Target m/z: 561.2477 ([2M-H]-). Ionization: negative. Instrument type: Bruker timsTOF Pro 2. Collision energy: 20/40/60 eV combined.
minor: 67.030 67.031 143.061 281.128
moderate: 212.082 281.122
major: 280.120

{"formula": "C15H15N5O", "precursor_ion": "C30H29N10O2-", "fragments": "280.120 C15H14N5O-, 212.082 C12H10N3O-", "name": "N-[2-(1H-imidazol-1-yl)ethyl]-5-phenyl-1H-pyrazole-3-carboxamide", "smiles": "O=C(NCCn1ccnc1)c1cc(-c2ccccc2)[nH]n1"}
